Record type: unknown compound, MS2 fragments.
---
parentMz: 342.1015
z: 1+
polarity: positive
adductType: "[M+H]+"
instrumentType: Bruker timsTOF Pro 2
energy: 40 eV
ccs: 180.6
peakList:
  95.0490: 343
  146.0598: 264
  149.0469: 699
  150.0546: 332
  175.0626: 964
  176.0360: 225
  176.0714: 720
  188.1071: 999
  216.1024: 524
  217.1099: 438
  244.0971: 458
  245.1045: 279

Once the [M+H]+ adduct is accounted for, M = 342.1015 - 1.0073 = 341.0942 Da.
Taking C15H19NO6S from the 77 candidates at 10 ppm (+2.7 ppm error, RDBE 7).
Candidate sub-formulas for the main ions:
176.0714 C10H10NO2+, loss of C5H10O4S
95.0490 C6H7O+, loss of C9H13NO5S
Best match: 4-(1-methanesulfonylcyclopentaneamido)-2-methoxybenzoic acid (C15H19NO6S), SMILES COc1cc(NC(=O)C2(S(C)(=O)=O)CCCC2)ccc1C(=O)O
